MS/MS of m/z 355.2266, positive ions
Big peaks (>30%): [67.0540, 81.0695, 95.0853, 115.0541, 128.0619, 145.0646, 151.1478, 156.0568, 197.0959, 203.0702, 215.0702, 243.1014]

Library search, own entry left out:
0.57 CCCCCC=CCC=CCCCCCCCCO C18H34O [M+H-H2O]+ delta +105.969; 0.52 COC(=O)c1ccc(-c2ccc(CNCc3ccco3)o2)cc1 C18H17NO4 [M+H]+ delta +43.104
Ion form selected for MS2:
[M+H-2H2O]+
Monoisotopic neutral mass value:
390.2406
MolecularFormula:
C23H34O5
Into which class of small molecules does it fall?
Phenoxyacetic acid derivatives
Canonical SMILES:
CCCCCC(O)CCC1C(O)CC2Cc3c(cccc3OCC(=O)O)CC21
Substance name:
Treprostinil
Instrument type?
Orbitrap ID-X, MSn scans merged into one pseudo-MS2
Which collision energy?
stepped or merged NCE 20/30/40/60
